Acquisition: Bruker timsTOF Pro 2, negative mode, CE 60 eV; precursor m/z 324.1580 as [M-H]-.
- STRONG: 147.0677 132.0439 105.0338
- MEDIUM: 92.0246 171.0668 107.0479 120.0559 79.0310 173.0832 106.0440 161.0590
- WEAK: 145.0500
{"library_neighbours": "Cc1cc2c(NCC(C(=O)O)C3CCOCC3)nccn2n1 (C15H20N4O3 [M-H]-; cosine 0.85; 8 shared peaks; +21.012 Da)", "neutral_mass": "325.1651", "candidate_formulas": "C16H19N7O (+0.5 ppm), C13H28FN3OS2 (-1.6 ppm), C20H23NO3 (-7.7 ppm); 30 CHNOPSFCl formulas within 10 ppm", "formula": "C16H19N7O", "precursor_ion": "C16H18N7O-", "fragments": "171.0668 C9H7N4-, 147.0677 C7H7N4-, 132.0439 C8H6NO-, 120.0559 C6H6N3-, 79.0310 C4H3N2-", "smiles": "Cc1cc2c(NC3CC(=O)N(C)C3c3ccnn3C)nccn2n1"}
